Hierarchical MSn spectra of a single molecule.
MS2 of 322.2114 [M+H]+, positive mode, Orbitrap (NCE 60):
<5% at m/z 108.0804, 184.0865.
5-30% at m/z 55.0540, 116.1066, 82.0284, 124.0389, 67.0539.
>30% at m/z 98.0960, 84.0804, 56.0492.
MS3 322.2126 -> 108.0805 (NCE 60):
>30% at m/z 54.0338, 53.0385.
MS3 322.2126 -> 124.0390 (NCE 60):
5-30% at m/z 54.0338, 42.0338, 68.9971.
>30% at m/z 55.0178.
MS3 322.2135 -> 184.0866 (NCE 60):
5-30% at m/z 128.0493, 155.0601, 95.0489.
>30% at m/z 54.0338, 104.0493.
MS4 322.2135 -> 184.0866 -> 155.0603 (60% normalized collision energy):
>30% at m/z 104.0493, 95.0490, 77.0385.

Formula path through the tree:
C17H28N3O3+ -(C10H18N2O3)-> C7H10N+
C17H28N3O3+ -(C11H22N2O)-> C6H6NO2+
1. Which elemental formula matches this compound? C17H27N3O3
2. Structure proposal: Cc1cc(CC(=O)N2CCC(OCCN3CCCC3)CC2)on1
